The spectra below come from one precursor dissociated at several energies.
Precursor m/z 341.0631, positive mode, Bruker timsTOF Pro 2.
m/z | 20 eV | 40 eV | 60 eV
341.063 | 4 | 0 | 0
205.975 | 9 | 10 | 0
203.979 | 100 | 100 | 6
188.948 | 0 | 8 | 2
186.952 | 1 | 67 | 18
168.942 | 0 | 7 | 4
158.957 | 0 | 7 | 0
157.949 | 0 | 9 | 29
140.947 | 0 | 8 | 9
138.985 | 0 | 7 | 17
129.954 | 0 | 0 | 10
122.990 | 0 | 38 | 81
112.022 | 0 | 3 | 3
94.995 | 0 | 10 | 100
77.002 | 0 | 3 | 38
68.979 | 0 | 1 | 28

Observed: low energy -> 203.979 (C6H6NO3S2+) base peak; high energy -> 94.995 (C5H3S+) base peak.
How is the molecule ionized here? [M+H]+. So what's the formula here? C14H16N2O4S2. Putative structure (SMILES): CCOc1ccccc1NC(=O)c1sc(S(N)(=O)=O)cc1C. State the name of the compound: N-(2-ethoxyphenyl)-3-methyl-5-sulfamoylthiophene-2-carboxamide.
